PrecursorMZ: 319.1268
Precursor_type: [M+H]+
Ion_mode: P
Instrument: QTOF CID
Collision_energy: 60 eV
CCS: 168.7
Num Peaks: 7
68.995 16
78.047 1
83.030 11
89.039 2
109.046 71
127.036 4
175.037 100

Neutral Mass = 318.1191
Formula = C14H17F3N2O3
Fragments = 175.037 C8H6F3O+; 68.995 CF3+
Rdbe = 6
Smiles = CC1OCCN(Cc2ccc(OC(F)(F)F)cc2)C1C(N)=O
Name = (2R,3S)-2-methyl-4-{[4-(trifluoromethoxy)phenyl]methyl}morpholine-3-carboxamide
